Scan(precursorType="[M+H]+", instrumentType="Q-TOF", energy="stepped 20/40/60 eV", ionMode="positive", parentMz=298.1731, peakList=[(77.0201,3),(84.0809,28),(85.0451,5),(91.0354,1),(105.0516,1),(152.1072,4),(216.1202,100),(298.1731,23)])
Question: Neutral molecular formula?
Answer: C15H21F2N3O
Question: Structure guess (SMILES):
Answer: Cc1nccn1CC1CCCN1C(=O)CC1CC(F)(F)C1
